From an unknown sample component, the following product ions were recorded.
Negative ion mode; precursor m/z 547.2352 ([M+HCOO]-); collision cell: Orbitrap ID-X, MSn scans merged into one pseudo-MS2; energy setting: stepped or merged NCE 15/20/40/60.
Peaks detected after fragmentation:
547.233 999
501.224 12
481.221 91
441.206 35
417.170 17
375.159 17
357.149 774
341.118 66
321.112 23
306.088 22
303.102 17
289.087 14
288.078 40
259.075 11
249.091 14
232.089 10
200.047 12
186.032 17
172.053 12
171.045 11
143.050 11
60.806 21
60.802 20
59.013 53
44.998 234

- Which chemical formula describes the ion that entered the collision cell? C29H36FO9-
- Product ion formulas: 481.221 C28H33O7-; 59.013 C2H3O2-; 44.998 CHO2-
- Neutral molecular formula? C28H35FO7
- Output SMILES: CC(=O)OCC(=O)C12OC3(CCCC3)OC1CC1C3CCC4=CC(=O)C=CC4(C)C3(F)C(O)CC12C
- What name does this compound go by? amcinonide
